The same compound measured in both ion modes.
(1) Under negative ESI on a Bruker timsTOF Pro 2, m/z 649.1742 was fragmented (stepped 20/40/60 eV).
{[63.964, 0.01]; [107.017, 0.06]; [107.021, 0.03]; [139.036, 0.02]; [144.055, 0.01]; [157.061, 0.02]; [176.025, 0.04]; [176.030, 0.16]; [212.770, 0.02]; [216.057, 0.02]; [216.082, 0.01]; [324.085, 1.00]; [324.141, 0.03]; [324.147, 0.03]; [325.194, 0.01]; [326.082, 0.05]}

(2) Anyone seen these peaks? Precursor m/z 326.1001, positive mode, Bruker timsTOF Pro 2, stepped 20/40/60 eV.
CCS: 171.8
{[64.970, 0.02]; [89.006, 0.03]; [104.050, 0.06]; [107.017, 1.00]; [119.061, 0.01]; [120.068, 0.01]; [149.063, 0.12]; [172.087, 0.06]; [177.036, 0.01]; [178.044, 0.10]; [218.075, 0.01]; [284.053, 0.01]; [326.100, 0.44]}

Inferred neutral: 325.0907 from 649.1742 as [2M-H]-; 325.0928 from 326.1001 as [M+H]+
Anyone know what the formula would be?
C14H19N3O2S2
What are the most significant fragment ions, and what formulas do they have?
from the [M+H]+ precursor, 178.044 C8H8N3S+; 149.063 C6H13O2S+; 107.017 C3H7O2S+
Proposed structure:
CC(C)S(=O)(=O)CCCSc1nnc(-c2ccccc2)[nH]1
